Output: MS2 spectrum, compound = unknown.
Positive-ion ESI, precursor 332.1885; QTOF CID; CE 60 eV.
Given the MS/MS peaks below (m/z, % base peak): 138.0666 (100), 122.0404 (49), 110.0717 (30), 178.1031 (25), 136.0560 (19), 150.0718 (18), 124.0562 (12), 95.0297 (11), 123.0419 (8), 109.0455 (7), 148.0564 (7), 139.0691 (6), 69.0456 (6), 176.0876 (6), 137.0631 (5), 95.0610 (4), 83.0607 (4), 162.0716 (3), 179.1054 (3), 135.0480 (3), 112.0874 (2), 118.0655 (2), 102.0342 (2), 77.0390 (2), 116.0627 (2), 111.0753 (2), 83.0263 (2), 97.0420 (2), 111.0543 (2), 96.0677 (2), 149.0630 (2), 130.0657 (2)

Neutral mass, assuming [M+H]+: 332.1885 - 1.0073 = 331.1812 Da.
Q: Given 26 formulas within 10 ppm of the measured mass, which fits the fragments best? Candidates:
C17H22FN5O +1.2 ppm, 90%
C14H23F2N5O2 -2.3 ppm, 85%
C15H27FN3O2P -3.8 ppm, 86%
C14H26FN5OS -9.0 ppm, 85%
Top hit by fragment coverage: C17H22FN5O [+1.2 ppm, RDBE 9]
Product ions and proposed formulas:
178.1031 C11H13FN+, loss of C6H10N4O
150.0718 C9H9FN+, loss of C8H14N4O
138.0666 C6H8N3O+, loss of C11H15FN2
136.0560 C8H7FN+, loss of C9H16N4O
124.0562 C7H7FN+, loss of C10H16N4O
122.0404 C7H5FN+, loss of C10H18N4O
110.0717 C5H8N3+, loss of C12H15FN2O
The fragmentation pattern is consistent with Cc1cc(NC(=O)NC2CCCN(c3ccccc3F)C2)nn1C, formula C17H22FN5O.
